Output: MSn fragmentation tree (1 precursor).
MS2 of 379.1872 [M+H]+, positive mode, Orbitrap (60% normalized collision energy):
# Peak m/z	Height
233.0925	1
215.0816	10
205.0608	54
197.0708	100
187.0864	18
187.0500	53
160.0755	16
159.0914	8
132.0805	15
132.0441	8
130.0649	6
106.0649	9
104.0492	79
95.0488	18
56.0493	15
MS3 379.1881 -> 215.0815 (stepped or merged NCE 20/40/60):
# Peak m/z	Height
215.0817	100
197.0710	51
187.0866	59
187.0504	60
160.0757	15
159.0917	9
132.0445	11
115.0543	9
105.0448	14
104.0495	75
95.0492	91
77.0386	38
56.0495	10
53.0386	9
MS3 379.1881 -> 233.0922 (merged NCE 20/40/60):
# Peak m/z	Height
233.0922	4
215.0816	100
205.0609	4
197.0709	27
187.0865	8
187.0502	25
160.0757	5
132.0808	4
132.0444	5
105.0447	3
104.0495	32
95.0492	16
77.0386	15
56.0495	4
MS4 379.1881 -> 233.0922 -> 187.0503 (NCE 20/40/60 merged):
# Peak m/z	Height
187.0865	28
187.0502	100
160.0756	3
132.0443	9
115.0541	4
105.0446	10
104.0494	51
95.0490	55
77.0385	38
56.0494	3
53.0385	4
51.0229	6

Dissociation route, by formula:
C20H23N6O2+ -(C8H12N4)-> C12H11N2O2+
What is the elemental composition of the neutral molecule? C20H22N6O2
Tentative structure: C(C)Oc1cn(-c2ccccc2)nc1C(=O)N1CCN(c2ncccn2)CC1
